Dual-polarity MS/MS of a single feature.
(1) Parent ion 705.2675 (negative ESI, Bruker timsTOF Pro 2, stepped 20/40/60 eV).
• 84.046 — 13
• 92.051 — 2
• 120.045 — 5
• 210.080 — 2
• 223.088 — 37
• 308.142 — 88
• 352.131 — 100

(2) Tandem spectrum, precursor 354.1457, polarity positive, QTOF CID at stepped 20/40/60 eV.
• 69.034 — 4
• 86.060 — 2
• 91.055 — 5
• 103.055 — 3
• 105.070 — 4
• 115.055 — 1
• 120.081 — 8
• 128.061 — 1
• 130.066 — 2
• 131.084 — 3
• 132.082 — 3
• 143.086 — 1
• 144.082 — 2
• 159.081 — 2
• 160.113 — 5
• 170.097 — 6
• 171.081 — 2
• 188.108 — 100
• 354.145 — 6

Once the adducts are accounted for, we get 353.1374 from 705.2675 as [2M-H]-, 353.1384 from 354.1457 as [M+H]+.
FORMULA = C19H19N3O4
FRAGMENTS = from the [M+H]+ precursor, 188.108 C12H14NO+; 170.097 C12H12N+; 160.113 C11H14N+; 120.081 C8H10N+; 91.055 C7H7+
SMILES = O=C(O)c1cccc(C(=O)NC(CN2CCCC2=O)c2ccccc2)n1
NAME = 6-{[2-(2-oxopyrrolidin-1-yl)-1-phenylethyl]carbamoyl}pyridine-2-carboxylic acid
